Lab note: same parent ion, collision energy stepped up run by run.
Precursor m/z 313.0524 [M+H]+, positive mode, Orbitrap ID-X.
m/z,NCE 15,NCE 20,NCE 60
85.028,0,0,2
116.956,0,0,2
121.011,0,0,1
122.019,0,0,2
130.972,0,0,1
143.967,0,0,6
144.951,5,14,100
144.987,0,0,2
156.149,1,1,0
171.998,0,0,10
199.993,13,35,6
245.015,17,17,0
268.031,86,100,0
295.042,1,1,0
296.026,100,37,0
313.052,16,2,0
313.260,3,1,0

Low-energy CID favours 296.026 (C12H11ClN3O2S+), whereas high-energy CID favours 144.951 (C5H2ClOS+).
Main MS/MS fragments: 296.026 C12H11ClN3O2S+; 268.031 C11H11ClN3OS+; 245.015 C9H10ClN2O2S+; 199.993 C8H7ClNOS+; 144.951 C5H2ClOS+. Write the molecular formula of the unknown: C12H13ClN4O2S. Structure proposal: NC(=O)C(C)(Cn1cccn1)NC(=O)c1cscc1Cl.
